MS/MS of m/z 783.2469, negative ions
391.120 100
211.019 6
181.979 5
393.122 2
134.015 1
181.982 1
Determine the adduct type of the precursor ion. [2M-H]-. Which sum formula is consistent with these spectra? C16H20N6O4S. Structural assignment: O(C)Cc1nc2n(n1)CCCC2NS(=O)(=O)c1cnc2onc(CC)c2c1. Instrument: Bruker timsTOF Pro 2. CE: stepped 20/40/60 eV. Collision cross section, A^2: 253.4.
